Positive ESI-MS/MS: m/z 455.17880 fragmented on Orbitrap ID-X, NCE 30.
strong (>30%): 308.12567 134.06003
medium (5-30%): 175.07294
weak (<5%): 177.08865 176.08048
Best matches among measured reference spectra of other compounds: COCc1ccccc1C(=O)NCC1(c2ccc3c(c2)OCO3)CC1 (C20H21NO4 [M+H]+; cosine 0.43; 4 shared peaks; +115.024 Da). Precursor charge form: [M+H]+. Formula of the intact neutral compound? C20H22N8O5. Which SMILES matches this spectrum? CN(Cc1cnc2nc(N)nc(N)c2n1)c1ccc(C(=O)NC(CCC(=O)O)C(=O)O)cc1. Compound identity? methotrexate.
